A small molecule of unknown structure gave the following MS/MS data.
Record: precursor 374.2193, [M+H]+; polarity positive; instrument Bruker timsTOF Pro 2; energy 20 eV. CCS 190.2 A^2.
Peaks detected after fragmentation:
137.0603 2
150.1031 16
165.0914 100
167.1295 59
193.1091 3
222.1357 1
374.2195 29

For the [M+H]+ case the neutral comes to 374.2193 - 1.0073 = 373.2120 Da.
Of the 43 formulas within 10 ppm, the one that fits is C19H27N5O3 (+1.7 ppm, RDBE 9).
Assign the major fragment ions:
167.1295 C8H15N4+, loss of C11H13NO3
165.0914 C10H13O2+, loss of C9H15N5O
150.1031 C8H12N3+, loss of C11H16N2O3
Possible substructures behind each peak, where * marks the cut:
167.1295 *NC1CCCn2nc(CC)nc21
165.0914 *Cc1ccc(OC)c(OCC)c1
150.1031 *C1CCCn2nc(CC)nc21
Correct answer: CCOc1cc(CNC(=O)NC2CCCn3nc(CC)nc32)ccc1OC with formula C19H27N5O3
